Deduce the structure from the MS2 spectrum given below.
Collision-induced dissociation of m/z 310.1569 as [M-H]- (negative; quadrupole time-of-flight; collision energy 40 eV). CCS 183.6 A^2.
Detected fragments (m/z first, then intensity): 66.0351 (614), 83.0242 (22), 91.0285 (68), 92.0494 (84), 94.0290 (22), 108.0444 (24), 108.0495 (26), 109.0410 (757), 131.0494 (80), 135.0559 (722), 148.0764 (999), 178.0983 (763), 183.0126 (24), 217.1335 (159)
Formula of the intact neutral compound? C18H21N3O2
Canonical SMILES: O=C(CCc1ccccc1)N1CCN(C(=O)c2ccc[nH]2)CC1
